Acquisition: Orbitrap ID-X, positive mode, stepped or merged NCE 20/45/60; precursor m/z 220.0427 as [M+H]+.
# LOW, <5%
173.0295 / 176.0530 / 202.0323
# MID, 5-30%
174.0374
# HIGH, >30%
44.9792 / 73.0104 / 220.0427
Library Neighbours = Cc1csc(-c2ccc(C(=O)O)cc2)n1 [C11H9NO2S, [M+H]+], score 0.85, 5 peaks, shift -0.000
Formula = C11H9NO2S
Precursor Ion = C11H10NO2S+
Neutral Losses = H2O (water) to 202.0323; CO2 (carbon dioxide) to 176.0530; CH2O2 (formic acid (or H2O + CO)) to 174.0374
Smiles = Cc1cnc(-c2cccc(C(=O)O)c2)s1
